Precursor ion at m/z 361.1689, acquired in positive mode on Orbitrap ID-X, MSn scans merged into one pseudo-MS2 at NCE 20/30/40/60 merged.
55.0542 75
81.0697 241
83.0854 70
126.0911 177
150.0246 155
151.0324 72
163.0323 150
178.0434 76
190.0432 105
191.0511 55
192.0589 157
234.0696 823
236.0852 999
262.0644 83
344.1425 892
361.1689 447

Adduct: [M+H]+
Formula: C18H24N4O2S
Precursor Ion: C18H25N4O2S+
Fragments: 344.1425 C18H22N3O2S+; 236.0852 C11H14N3OS+; 234.0696 C11H12N3OS+; 192.0589 C9H10N3S+; 163.0323 C8H7N2S+; 150.0246 C7H6N2S+; 126.0911 C7H12NO+; 81.0697 C6H9+
Neutral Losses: H3N (ammonia) to 344.1425
Smiles: O=C(Nc1ccc2nc(N3CCOCC3)sc2c1)C1CCCC(N)C1
